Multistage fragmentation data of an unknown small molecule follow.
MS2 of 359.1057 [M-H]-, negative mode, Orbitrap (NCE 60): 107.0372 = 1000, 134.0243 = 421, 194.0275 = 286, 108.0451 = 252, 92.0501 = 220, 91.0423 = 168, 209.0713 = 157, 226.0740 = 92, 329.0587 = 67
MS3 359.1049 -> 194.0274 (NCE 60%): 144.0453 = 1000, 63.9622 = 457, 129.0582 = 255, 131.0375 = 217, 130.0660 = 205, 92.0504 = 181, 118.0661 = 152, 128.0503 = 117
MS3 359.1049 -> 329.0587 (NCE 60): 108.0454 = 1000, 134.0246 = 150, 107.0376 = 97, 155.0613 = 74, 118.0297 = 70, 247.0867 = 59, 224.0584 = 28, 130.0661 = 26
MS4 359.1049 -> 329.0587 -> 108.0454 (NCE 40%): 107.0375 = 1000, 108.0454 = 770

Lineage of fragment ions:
C18H19N2O4S- -(C9H11NO2)-> C9H8NO2S-
C18H19N2O4S- -(C2H6)-> C16H13N2O4S- -(C10H7NO3S)-> C6H6NO-
{"formula": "C18H20N2O4S", "class": "Benzene and substituted derivatives / Anilides", "smiles": "CCOc1ccccc1NC(=O)c1ccccc1NS(=O)(=O)C1CC1"}
